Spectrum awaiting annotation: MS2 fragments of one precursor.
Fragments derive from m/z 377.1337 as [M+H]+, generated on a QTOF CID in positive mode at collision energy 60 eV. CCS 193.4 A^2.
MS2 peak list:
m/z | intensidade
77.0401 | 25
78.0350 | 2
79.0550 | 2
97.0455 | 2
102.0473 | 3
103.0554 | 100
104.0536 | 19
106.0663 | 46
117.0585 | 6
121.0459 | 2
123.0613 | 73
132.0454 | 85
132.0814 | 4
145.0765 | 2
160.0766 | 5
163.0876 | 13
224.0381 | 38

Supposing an [M+H]+ ion, M works out to 377.1337 - 1.0073 = 376.1264 Da.
Accurate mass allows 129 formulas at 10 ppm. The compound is C19H21FN2O3S (+1.9 ppm, 10 rings plus double bonds).
Breaking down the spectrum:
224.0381 C10H10NO3S+, loss of C9H12FN
123.0613 C8H8F+, loss of C11H14N2O3S
These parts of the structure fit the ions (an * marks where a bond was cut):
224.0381 *C(=O)c1ccc(N2CCCS2(=O)=O)cc1
123.0613 *C(C)c1ccc(F)cc1
Result: 4-(1,1-dioxo-1lambda6,2-thiazolidin-2-yl)-N-[1-(4-fluorophenyl)ethyl]-N-methylbenzamide | C19H21FN2O3S | CC(c1ccc(F)cc1)N(C)C(=O)c1ccc(N2CCCS2(=O)=O)cc1
